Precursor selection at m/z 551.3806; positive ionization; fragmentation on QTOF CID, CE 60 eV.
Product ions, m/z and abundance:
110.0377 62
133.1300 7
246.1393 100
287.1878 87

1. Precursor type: [2M+Na]+
2. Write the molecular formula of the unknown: C14H24N4O
3. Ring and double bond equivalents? 5
4. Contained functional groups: urea; pyrazole
5. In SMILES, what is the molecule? Cn1cc(CCNC(=O)NC2CCCCCC2)cn1
6. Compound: 1-cycloheptyl-3-[2-(1-methyl-1H-pyrazol-4-yl)ethyl]urea
